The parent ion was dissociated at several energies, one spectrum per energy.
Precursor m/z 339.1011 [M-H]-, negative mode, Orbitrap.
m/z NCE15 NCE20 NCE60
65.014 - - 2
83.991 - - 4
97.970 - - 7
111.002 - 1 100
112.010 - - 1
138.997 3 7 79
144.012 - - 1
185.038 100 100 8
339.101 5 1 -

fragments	138.997 C5H3N2OS-; 111.002 C4H3N2S-
formula	C15H20N2O5S
smiles	CCOC(=O)c1sc(NC(=O)C2CCCCC2C(=O)O)nc1C
